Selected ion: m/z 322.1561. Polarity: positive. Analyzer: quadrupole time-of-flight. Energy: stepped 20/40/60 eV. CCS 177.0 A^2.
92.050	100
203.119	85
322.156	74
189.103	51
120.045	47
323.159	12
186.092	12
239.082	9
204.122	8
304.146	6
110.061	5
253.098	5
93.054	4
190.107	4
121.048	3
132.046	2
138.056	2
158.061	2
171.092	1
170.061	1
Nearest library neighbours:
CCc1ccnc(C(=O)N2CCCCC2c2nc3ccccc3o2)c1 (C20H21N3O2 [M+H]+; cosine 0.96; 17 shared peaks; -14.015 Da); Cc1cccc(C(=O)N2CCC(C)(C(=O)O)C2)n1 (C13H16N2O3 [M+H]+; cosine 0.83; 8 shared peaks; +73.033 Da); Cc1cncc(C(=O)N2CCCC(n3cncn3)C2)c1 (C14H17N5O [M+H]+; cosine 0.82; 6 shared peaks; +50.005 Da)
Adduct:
[M+H]+
What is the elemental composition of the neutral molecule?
C19H19N3O2
Deduce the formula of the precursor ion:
C19H20N3O2+
Tentative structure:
Cc1ccc(C(=O)N2CCCCC2c2nc3ccccc3o2)nc1
